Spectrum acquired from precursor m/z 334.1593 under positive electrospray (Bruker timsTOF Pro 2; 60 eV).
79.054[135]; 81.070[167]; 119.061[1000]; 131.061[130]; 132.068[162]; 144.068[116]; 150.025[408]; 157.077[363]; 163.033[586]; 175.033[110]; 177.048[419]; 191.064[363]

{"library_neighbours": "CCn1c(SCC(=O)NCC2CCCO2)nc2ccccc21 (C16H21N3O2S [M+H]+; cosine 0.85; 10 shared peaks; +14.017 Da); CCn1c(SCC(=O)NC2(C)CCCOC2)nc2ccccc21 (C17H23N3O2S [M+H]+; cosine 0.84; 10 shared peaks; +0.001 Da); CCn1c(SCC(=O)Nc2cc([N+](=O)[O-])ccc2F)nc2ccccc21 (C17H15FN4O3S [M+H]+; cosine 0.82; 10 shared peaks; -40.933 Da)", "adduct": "[M+H]+", "formula": "C17H23N3O2S", "smiles": "CCn1c(SCC(=O)NC2CCC(O)CC2)nc2ccccc21"}
